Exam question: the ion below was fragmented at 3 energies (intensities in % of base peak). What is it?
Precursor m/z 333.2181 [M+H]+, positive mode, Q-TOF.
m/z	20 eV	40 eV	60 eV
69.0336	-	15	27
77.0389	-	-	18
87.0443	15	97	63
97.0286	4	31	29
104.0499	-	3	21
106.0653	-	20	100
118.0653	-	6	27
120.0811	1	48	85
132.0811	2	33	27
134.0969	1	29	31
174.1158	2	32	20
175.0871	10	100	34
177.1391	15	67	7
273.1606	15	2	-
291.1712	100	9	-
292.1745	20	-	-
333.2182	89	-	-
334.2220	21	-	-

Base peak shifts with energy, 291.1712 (C16H23N2O3+) first, then 106.0653 (C7H8N+) at the top of the ramp.
Q: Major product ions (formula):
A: 291.1712 C16H23N2O3+; 273.1606 C16H21N2O2+; 177.1391 C11H17N2+; 175.0871 C10H11N2O+; 174.1158 C11H14N2+; 134.0969 C9H12N+; 132.0811 C9H10N+; 120.0811 C8H10N+
Q: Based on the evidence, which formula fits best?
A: C19H28N2O3
Q: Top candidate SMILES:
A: CC(C)OC1(C(=O)N2CCCN(c3ccccc3)CC2)CCOC1
